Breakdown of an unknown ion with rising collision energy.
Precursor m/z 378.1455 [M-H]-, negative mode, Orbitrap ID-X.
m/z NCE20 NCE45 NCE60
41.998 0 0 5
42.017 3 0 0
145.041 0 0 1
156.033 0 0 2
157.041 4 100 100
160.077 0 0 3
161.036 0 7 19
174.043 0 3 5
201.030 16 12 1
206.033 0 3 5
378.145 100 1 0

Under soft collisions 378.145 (C21H20N3O4-) leads; under hard collisions 157.041 (C9H5N2O-) leads.
fragments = 201.030 C10H5N2O3-, 161.036 C8H5N2O2-, 157.041 C9H5N2O-
formula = C21H21N3O4
smiles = COc1ccc(C2CCCN2C(=O)Cn2c(=O)[nH]c3ccccc3c2=O)cc1
